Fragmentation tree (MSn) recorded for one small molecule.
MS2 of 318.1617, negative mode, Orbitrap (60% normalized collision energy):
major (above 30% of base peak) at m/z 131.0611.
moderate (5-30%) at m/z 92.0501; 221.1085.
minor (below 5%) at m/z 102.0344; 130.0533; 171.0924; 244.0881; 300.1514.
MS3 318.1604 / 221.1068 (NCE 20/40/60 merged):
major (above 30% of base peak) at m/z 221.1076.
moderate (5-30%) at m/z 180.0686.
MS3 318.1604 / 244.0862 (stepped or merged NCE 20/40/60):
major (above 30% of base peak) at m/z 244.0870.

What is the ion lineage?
C20H20N3O-, minus C5H7NO gives C15H13N2-
C20H20N3O-, minus C4H10O gives C16H10N3-
Question: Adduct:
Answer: [M-H]-
Question: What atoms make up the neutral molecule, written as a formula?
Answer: C20H21N3O
Question: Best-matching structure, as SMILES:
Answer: c1ccc2c(c1)NC(c1ccccn1)C1=C(CC(C)(C)CC1=O)N2
